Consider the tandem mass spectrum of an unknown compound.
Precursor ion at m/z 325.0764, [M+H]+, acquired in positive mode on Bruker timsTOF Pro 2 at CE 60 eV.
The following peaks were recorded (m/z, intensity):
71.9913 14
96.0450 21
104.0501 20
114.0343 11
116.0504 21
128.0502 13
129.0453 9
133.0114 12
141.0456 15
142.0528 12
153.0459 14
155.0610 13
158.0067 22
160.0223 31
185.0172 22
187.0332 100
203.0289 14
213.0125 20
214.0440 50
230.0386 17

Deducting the [M+H]+ adduct from the precursor gives 325.0764 - 1.0073 = 324.0691 Da.
Candidates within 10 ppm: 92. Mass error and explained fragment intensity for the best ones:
C13H13FN4O3S -0.4 ppm, 100%
C14H17N2O3PS -1.9 ppm, 100%
C8H14ClFN8OS +2.3 ppm, 95%
C15H17ClN2O2S -2.5 ppm, 96%
C16H12N4O2S +3.2 ppm, 100%
Tied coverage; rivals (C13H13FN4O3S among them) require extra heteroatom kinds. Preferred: C16H12N4O2S, +3.2 ppm, RDBE 13.
MS2 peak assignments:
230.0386 C11H8N3OS+, loss of C5H5NO
214.0440 C11H8N3S+, loss of C5H5NO2
213.0125 C11H5N2OS+, loss of C5H8N2O
96.0450 C5H6NO+, loss of C11H7N3OS
Each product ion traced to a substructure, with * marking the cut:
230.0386 *n1cnc2c(-c3ccccc3)nsc2c1=O
96.0450 *Cc1cc(C)on1
ID: Cc1cc(Cn2cnc3c(-c4ccccc4)nsc3c2=O)no1  FORMULA: C16H12N4O2S
